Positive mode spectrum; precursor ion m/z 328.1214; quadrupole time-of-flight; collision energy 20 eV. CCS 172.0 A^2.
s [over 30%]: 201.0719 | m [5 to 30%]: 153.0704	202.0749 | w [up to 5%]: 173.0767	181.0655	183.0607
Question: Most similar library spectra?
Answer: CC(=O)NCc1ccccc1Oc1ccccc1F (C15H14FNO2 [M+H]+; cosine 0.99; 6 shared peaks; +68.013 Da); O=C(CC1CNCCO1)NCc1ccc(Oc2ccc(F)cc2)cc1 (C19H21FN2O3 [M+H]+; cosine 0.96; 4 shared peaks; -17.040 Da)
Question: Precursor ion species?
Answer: [M+H]+
Question: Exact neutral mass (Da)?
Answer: 327.1132
Question: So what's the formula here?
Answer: C16H14FN5O2
Question: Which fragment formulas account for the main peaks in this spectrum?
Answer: 201.0719 C13H10FO+, 173.0767 C12H10F+, 153.0704 C12H9+
Question: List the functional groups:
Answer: amide; benzene ring; aryl fluoride
Question: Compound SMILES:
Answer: O=C(Cn1cnnn1)NCc1ccccc1Oc1ccccc1F
